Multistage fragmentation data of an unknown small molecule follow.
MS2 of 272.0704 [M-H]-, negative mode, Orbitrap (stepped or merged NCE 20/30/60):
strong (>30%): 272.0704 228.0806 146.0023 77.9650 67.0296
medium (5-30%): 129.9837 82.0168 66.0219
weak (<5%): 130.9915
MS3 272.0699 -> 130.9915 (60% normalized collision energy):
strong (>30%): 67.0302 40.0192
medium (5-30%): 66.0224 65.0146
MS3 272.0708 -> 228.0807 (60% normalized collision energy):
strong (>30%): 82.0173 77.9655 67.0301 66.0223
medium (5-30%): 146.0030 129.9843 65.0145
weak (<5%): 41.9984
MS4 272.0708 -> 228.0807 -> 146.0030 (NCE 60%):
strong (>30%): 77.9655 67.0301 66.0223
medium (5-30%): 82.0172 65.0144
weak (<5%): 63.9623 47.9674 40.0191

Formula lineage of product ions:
C10H14N3O4S- -(C7H11NO2)-> C3H3N2O2S-
C10H14N3O4S- -(CO2)-> C9H14N3O2S- -(C6H10)-> C3H4N3O2S-
Molecular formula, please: C10H15N3O4S
2D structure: CCC1(C(=O)O)CCN(S(=O)(=O)c2cnc[nH]2)C1
